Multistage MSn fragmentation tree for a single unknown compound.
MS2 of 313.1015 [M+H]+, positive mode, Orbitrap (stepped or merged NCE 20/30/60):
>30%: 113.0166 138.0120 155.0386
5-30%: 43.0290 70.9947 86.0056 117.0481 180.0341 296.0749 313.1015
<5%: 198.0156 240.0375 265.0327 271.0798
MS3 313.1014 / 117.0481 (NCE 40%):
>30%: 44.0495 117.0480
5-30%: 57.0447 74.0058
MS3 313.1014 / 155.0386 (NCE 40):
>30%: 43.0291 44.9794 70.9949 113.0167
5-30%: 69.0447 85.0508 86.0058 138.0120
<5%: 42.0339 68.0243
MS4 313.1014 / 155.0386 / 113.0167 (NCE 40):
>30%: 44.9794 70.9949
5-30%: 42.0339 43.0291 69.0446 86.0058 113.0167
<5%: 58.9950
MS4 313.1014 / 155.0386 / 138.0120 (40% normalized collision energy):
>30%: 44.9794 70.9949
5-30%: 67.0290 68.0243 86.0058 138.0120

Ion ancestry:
C10H17N8S2+, minus C6H8N6S gives C4H9N2S+
C10H17N8S2+, minus C5H10N4S gives C5H7N4S+, minus CH2N2 gives C4H5N2S+
C10H17N8S2+, minus C5H10N4S gives C5H7N4S+, minus H3N gives C5H4N3S+
{"formula": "C10H16N8S2", "class": "Thiazoles", "name": "Tiotidine", "smiles": "CN=C(NC#N)NCCSCc1csc(N=C(N)N)n1"}
